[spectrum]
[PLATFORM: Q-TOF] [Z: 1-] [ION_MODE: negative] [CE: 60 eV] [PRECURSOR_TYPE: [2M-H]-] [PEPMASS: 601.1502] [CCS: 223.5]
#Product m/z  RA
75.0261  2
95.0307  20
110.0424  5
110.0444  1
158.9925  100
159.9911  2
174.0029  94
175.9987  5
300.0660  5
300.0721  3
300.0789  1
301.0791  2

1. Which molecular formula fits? C13H16FNO4S
2. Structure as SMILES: O=C(O)C1(NS(=O)(=O)c2cccc(F)c2)CCCCC1
